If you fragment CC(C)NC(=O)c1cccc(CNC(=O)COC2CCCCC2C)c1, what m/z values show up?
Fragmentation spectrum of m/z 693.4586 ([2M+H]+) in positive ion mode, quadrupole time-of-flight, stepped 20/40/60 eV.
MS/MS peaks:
m/z          Intensity    ion
======================================
97.1003      3            C7H13+
119.0491     9            C8H7O+
176.1073     15           C11H14NO+
192.0664     37           C10H10NO3+
251.1392     100          C13H19N2O3+
347.2339     54           C20H31N2O3+
Collision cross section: 277.4
